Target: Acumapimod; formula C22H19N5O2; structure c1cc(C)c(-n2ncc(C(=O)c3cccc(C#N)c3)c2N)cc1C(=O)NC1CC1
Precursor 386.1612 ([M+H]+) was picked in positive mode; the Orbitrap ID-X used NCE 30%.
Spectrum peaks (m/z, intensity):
+++ (above 30% of base peak): [329.104 [C19H13N4O2+]]
++ (5-30%): [130.029 [C8H4NO+],301.109 [C18H13N4O+],347.115,386.163 [C22H20N5O2+]]
+ (below 5%): [171.079,199.074]
